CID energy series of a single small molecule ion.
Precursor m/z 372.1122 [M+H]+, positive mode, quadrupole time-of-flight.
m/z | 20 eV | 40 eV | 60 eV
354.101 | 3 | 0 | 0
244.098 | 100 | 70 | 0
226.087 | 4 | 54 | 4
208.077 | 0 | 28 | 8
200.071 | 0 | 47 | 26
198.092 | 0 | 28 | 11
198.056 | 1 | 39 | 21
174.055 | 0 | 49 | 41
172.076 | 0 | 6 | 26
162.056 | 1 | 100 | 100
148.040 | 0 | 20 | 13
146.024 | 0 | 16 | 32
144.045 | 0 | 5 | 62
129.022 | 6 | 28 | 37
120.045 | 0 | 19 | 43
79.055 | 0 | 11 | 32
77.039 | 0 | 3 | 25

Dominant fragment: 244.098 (C14H14NO3+) at low energy, 162.056 (C9H8NO2+) at high energy.
Major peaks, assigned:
244.098 C14H14NO3+, 226.087 C14H12NO2+, 208.077 C14H10NO+, 200.071 C12H10NO2+, 198.092 C13H12NO+, 198.056 C12H8NO2+, 174.055 C10H8NO2+, 172.076 C11H10NO+
Neutral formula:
C19H18ClN3O3
Annotation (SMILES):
O=C(Nc1ccc(Cl)cn1)c1ccccc1NC(=O)C1CC2CCC1O2
